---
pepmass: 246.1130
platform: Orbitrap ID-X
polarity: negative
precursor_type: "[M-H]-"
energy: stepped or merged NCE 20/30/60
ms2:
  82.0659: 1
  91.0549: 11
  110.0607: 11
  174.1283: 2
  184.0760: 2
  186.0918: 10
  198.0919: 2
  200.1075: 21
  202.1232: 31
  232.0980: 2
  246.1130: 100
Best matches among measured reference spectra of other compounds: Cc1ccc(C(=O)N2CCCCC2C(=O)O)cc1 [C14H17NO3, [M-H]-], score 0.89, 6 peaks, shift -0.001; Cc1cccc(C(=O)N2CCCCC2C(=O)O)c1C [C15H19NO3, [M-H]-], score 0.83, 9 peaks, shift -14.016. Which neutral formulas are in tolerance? C12H19F2NS (-1.4 ppm), C8H18N5O2P (+1.9 ppm), C14H17NO3 (-2.3 ppm), C7H14FN7O2 (+3.9 ppm); 6 CHNOPSFCl formulas within 5 ppm. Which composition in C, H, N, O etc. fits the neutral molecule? C14H17NO3. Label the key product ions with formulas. 202.1232 C13H16NO-; 200.1075 C13H14NO-; 186.0918 C12H12NO-; 110.0607 C6H8NO-; 91.0549 C7H7-. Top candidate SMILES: c1(C)ccccc1C(=O)N1CCCCC1C(=O)O. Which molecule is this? 1-(2-METHYLBENZOYL)PIPERIDINE-2-CARBOXYLIC ACID.
